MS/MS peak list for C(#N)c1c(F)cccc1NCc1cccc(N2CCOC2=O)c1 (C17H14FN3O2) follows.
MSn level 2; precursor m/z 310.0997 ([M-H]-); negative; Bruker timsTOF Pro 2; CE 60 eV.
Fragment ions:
86.026(100.0%) <C3H4NO2->; 87.012(32.4%) <C6HN->; 100.019(7.5%) <C7H2N->; 100.022(4.4%); 113.015(55.8%); 114.026(5.8%); 116.050(3.0%) <C8H6N->; 120.026(24.0%) <C7H3FN->; 127.029(10.1%); 127.032(10.8%); 135.037(58.9%) <C7H4FN2->; 147.038(5.6%) <C8H4FN2->
Ion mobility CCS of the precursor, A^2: 170.9
